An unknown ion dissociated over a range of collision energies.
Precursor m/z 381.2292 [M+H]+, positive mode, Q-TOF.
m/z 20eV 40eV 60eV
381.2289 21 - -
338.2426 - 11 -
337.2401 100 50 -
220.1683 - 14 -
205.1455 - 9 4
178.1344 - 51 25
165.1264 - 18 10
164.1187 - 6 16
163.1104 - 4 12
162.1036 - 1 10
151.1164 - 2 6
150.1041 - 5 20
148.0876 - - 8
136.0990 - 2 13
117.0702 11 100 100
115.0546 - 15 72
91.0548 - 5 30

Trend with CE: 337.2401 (C21H29N4+) dominant early, 117.0702 (C9H9+) dominant late.
{"fragments": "337.2401 C21H29N4+; 178.1344 C10H16N3+; 164.1187 C9H14N3+; 136.0990 C8H12N2+; 117.0702 C9H9+; 115.0546 C9H7+; 91.0548 C7H7+", "formula": "C22H28N4O2", "name": "4-tert-butyl-6-[4-(3-phenylprop-2-en-1-yl)piperazin-1-yl]pyrimidine-2-carboxylic acid", "smiles": "n1c(N2CCN(CC=Cc3ccccc3)CC2)cc(C(C)(C)C)nc1C(=O)O"}
